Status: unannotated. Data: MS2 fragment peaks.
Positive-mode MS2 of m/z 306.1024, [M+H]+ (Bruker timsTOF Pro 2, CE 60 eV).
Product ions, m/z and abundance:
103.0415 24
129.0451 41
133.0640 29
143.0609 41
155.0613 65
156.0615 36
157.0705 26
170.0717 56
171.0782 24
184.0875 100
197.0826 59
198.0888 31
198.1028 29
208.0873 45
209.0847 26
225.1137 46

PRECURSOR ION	C13H16N5O2S+
FORMULA	C13H15N5O2S
SMILES	Cc1cc2nc(NCCS(N)(=O)=O)c3ccccc3n2n1
